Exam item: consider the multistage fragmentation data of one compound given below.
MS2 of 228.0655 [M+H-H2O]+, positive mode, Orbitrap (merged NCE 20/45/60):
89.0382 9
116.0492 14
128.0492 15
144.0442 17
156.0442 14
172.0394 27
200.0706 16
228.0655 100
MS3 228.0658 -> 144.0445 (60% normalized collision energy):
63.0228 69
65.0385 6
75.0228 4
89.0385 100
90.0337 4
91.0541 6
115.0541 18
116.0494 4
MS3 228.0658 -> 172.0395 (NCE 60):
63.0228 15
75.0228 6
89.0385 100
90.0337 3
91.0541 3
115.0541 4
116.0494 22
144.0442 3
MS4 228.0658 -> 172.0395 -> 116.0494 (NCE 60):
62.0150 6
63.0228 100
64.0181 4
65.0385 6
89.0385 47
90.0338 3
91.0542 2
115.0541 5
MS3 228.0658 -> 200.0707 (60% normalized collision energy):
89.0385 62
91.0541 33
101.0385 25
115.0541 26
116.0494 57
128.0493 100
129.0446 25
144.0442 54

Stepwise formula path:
C13H10NO3+ -(C4H4O2)-> C9H6NO+
C13H10NO3+ -(C3H4O)-> C10H6NO2+ -(C2O2)-> C8H6N+
C13H10NO3+ -(CO)-> C12H10NO2+
What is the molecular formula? C13H11NO4. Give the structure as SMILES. O=C(O)c1c[nH]cc1-c1ccc2c(c1)OCCO2. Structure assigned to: 4-(2,3-dihydro-1,4-benzodioxin-6-yl)-1H-pyrrole-3-carboxylic acid.
